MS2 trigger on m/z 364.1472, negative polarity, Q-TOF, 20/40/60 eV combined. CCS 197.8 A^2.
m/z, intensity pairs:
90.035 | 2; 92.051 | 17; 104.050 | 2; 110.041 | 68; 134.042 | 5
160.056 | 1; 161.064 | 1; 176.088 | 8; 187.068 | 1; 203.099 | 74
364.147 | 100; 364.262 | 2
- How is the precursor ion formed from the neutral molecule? [M-H]-
- Empirical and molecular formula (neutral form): C21H20FN3O2
- SMILES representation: CC(C)c1c(C(=O)Nc2ccc3c(c2)COC3)cnn1-c1ccc(F)cc1
